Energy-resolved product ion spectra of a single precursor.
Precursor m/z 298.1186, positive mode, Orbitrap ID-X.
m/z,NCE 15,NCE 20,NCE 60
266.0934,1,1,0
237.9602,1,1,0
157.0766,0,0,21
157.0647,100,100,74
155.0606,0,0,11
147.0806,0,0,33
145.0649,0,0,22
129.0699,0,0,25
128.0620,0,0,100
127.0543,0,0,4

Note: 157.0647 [C11H9O+] is the top peak at low CE, replaced by 128.0620 [C10H8+] once the energy is high.
Q: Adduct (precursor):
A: [M+H]+
Q: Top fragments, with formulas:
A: 157.0647 C11H9O+, 145.0649 C10H9O+, 129.0699 C10H9+, 128.0620 C10H8+
Q: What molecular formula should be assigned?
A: C16H15N3O3
Q: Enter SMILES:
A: N(C(=O)c1ccc2c(c1)CCC=C2)c1cn[nH]c1C(=O)OC
